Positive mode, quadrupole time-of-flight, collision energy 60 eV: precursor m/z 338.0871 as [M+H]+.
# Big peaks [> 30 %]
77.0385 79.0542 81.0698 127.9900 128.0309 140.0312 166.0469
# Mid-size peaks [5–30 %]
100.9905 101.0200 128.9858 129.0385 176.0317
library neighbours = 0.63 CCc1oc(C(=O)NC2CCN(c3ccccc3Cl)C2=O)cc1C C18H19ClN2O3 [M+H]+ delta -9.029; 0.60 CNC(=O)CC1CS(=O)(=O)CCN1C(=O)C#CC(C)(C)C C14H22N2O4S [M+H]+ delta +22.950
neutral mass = 337.0793
formula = C16H14ClF2N3O
diagnostic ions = 77.0385 = phenyl
smiles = CC12CC(CN1c1cnn(-c3ccc(F)cc3F)c(=O)c1Cl)C2
